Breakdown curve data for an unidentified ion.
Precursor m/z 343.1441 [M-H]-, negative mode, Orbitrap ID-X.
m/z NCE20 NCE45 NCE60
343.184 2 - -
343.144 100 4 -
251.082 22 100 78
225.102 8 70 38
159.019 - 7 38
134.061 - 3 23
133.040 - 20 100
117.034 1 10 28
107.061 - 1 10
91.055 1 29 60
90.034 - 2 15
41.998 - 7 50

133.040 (C7H5N2O-) becomes the base peak at high energy, while 343.144 (C22H19N2O2-) holds that role at low energy.
Give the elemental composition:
C22H20N2O2
Canonical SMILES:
Cc1ccccc1C(=O)Nc1cccc(NC(=O)Cc2ccccc2)c1
Proposed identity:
2-methyl-N-{3-[(phenylacetyl)amino]phenyl}benzamide
